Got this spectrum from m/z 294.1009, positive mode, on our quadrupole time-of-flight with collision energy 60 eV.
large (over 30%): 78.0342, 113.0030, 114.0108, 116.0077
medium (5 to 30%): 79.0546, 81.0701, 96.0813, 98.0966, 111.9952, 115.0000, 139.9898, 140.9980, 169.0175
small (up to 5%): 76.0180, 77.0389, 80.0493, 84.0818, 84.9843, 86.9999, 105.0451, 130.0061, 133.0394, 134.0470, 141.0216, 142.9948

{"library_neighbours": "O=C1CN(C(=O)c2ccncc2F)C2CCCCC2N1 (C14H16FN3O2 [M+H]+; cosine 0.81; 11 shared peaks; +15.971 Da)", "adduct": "[M+H]+", "candidate_formulas": "C11H19NO6S (+1.1 ppm), C14H16ClN3O2 (+1.8 ppm), C10H9F2N9 (-4.3 ppm), C7H18F3N5S2 (-6.6 ppm), C15H11N5O2 (+8.0 ppm); 39 CHNOPSFCl formulas within 10 ppm", "formula": "C14H16ClN3O2", "precursor_ion": "C14H17ClN3O2+", "fragments": "114.0108 C5H5ClN+, 81.0701 C6H9+, 78.0342 C5H4N+", "name": "4-(3-chloropyridine-4-carbonyl)-decahydroquinoxalin-2-one", "smiles": "O=C1CN(C(=O)c2ccncc2Cl)C2CCCCC2N1"}
